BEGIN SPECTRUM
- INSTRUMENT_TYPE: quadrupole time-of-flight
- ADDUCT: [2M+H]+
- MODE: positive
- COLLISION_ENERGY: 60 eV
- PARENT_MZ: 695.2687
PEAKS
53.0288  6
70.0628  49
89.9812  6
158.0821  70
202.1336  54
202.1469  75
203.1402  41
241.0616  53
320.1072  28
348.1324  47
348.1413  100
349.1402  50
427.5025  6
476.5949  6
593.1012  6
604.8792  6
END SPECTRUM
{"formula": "C17H21N3O3S", "fragments": "202.1469 C13H18N2+, 202.1336 C12H16N3+", "groups": "amide; sulfone; aniline nitrogen; nitrile; benzene ring; pyrrolidine", "smiles": "O=S1(=O)CCC(C(=O)N2CCC(N(C)c3cccc(C#N)c3)C2)C1"}
